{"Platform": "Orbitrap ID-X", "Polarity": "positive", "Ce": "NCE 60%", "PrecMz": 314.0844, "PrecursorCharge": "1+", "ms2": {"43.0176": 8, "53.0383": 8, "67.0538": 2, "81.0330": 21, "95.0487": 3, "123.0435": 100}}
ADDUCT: [M+H-H2O]+
FORMULA: C17H17NO4S
SMILES: OC(CNC(=O)c1cc(C)oc1C)(c1ccsc1)c1ccco1
